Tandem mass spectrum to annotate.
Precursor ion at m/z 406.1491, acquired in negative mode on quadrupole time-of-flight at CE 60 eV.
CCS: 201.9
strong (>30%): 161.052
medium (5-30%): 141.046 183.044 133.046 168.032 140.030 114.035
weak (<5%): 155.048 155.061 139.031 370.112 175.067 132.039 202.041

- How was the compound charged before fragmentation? [M-H]-
- Exact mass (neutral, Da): 407.1558
- What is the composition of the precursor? C22H18F2N5O-
- What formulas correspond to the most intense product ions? 183.044 C10H5N3O-, 161.052 C9H6FN2-, 155.061 C10H7N2-, 141.046 C9H5N2-, 114.035 C8H4N-
- Looking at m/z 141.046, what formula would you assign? C9H5N2-
- Neutral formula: C22H19F2N5O
- 2D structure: Cc1nccn1-c1ccc(C(C)NC(=O)c2c[nH]nc2-c2ccccc2F)cc1F
- Exam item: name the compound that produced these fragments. N-{1-[3-fluoro-4-(2-methyl-1H-imidazol-1-yl)phenyl]ethyl}-3-(2-fluorophenyl)-1H-pyrazole-4-carboxamide
